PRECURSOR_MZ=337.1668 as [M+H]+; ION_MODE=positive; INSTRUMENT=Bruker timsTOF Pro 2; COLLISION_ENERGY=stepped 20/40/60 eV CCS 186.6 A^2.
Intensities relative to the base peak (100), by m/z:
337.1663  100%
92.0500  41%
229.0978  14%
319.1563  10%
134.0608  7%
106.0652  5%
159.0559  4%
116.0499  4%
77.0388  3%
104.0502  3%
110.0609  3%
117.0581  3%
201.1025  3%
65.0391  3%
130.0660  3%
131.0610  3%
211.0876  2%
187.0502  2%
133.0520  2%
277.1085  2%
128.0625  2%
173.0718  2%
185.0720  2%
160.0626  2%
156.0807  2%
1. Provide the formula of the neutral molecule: C19H20N4O2
2. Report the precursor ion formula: C19H21N4O2+
3. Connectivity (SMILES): CCCc1noc2nc(C3CC3)cc(C(=O)Nc3ncccc3C)c12
